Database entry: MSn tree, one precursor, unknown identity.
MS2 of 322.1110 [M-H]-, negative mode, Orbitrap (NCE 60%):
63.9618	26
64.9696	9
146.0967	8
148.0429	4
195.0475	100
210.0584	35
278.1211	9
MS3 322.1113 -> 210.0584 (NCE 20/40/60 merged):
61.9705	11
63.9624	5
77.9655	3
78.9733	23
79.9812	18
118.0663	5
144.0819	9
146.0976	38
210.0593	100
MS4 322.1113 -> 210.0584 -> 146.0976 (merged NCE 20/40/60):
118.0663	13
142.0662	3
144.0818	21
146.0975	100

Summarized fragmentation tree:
C16H20NO4S- -(C6H8O2)-> C10H12NO2S-
Formula	C16H21NO4S
Smiles	O=C(O)C1CCN(S(=O)(=O)c2ccc3c(c2)CCCC3)CC1
